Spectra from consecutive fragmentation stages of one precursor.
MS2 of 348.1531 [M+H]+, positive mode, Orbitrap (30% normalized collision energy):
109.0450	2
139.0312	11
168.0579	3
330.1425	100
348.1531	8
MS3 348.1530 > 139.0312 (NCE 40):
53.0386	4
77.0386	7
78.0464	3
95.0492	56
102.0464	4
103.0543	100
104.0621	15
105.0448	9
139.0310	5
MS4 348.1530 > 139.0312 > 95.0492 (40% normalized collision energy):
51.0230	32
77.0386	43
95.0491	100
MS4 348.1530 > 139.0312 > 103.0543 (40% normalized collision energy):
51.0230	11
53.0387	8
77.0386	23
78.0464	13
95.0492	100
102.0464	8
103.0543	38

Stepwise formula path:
C20H24ClFNO+ -(C12H16FNO)-> C8H8Cl+ -(ClH)-> C8H7+
Question: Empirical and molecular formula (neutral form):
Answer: C20H23ClFNO
Question: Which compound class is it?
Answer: Piperidines / Benzylpiperidines
Question: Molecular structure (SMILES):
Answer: OC(CN1CCC(Cc2ccc(F)cc2)CC1)c1ccc(Cl)cc1
Question: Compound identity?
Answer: Eliprodil
